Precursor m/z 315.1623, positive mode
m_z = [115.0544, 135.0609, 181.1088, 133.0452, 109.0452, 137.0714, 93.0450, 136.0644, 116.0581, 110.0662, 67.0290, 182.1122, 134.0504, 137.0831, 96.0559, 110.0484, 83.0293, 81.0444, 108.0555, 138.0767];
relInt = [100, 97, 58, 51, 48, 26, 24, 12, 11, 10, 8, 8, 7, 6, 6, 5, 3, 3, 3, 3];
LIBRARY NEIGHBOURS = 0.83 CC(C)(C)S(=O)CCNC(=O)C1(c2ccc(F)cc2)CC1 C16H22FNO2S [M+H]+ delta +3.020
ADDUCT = [M+H]+
FORMULA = C17H19FN4O
FRAGMENTS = 181.1088 C8H13N4O+; 135.0609 C9H8F+; 133.0452 C9H6F+; 115.0544 C9H7+; 109.0452 C7H6F+; 108.0555 C5H6N3+; 96.0559 C4H6N3+; 81.0444 C4H5N2+
SMILES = Fc1cccc2c1CCC2Nc1cc(N2CCOCC2)ncn1
INSTRUMENT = Bruker timsTOF Pro 2
COLLISION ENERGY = 60 eV
CCS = 176.7
